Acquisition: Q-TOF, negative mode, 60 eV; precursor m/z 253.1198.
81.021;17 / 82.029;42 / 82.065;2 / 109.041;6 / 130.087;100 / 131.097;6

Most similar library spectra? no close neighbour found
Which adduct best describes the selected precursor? [M-H]-
What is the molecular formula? C12H18N2O4
Peak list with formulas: 130.087 C6H12NO2-; 109.041 C5H5N2O-; 82.029 C4H4NO-
Notes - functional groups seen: carboxylic acid, amide
Structure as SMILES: CCC(C)C(NC(=O)Cc1cc(C)on1)C(=O)O
Chemical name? (2S,3S)-3-methyl-2-[2-(5-methyl-1,2-oxazol-3-yl)acetamido]pentanoic acid
